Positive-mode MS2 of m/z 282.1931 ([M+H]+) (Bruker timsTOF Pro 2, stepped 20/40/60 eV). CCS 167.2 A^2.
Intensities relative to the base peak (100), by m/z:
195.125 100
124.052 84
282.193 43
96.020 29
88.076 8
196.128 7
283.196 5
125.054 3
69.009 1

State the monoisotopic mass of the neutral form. 281.1852
Give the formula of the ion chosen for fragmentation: C13H24N5O2+
Formula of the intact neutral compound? C13H23N5O2
Rings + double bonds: 5
Does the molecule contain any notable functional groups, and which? amide, tertiary amine, morpholine
What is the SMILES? CCn1ncc(C(=O)NCC(C)(C)N2CCOCC2)n1
